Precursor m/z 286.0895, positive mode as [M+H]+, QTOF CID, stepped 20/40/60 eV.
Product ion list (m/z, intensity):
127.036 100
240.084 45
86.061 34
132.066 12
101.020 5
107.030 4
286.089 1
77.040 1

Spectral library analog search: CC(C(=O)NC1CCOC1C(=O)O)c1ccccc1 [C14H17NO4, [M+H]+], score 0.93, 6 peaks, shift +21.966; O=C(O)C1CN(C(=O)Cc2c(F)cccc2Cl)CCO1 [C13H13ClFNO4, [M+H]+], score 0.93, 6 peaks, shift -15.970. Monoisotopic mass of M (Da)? 285.0813. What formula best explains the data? C13H13F2NO4. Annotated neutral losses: CH2O2 (formic acid (or H2O + CO)) to 240.084. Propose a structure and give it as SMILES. O=C(Cc1c(F)cccc1F)NC1CCOC1C(=O)O.
